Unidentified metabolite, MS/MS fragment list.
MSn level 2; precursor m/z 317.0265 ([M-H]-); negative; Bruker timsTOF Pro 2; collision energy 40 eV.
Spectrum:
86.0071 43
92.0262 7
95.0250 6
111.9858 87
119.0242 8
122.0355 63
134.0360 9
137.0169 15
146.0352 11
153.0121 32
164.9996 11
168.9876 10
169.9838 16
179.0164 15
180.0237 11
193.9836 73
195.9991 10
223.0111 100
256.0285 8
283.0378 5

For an [M-H]- ion, the uncharged species has mass 317.0265 + 1.0073 = 318.0338 Da.
The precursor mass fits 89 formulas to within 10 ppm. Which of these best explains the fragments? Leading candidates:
C12H7FN6O2S +0.8 ppm, 100%
C13H11N4O2PS -0.8 ppm, 100%
C14H11ClN4OS -1.4 ppm, 100%
C9H8F2N6O3S -2.8 ppm, 100%
C9H5F3N6O4 +4.2 ppm, 99%
C14H11ClN4OS and C12H7FN6O2S tie on the fragments. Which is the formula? C14H11ClN4OS (-1.4 ppm, RDBE 11).
Annotated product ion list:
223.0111 C10H8ClN2S-, loss of C4H2N2O
195.9991 C9H7ClNS-, loss of C5H3N3O
193.9836 C9H5ClNS-, loss of C5H5N3O
122.0355 C5H4N3O-, loss of C9H6ClNS
95.0250 C4H3N2O-, loss of C10H7ClN2S
92.0262 C4H2N3-, loss of C10H8ClNOS
86.0071 C3H4NS-, loss of C11H6ClN3O
The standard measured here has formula C14H11ClN4OS and structure O=C(NCc1cnc(-c2ccc(Cl)cc2)s1)c1cc[nH]n1.
